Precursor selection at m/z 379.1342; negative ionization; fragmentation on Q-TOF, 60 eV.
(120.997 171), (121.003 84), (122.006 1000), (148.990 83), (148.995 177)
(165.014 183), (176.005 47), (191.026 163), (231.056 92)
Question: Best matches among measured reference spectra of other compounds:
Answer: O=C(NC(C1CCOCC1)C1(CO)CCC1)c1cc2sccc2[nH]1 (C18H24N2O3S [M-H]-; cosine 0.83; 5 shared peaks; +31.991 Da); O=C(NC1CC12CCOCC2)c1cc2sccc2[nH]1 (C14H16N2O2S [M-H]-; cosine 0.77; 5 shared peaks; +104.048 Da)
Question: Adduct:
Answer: [M+HCOO]-
Question: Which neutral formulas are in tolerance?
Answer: C11H21F3N2O6 (+2.5 ppm), C17H22N2O3S (+2.6 ppm), C13H21F2N4O2P (-3.1 ppm), C14H26ClF3OS (+4.5 ppm); 63 CHNOPSFCl formulas within 10 ppm
Question: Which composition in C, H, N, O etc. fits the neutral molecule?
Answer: C17H22N2O3S
Question: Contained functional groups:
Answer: amide; thiophene
Question: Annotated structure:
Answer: CCOC1CC(NC(=O)c2cc3sccc3[nH]2)C12CCOCC2
